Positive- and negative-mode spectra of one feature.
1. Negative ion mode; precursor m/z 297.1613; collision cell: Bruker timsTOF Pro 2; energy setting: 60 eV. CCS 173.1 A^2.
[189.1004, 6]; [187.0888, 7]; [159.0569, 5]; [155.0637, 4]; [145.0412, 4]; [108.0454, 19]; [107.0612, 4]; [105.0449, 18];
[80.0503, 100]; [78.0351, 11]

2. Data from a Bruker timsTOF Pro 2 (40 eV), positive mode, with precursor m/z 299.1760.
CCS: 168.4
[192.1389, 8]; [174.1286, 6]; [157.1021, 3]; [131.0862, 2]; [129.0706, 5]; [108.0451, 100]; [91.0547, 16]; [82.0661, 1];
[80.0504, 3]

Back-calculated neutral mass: 298.1686 from 297.1613 as [M-H]-; 298.1687 from 299.1760 as [M+H]+.
formula: C18H22N2O2
fragments: from the [M+H]+ precursor, 192.1389 C12H18NO+, 174.1286 C12H16N+, 129.0706 C10H9+, 108.0451 C6H6NO+, 91.0547 C7H7+
smiles: Cc1[nH]ccc1C(=O)N1CCCC1(CO)Cc1ccccc1
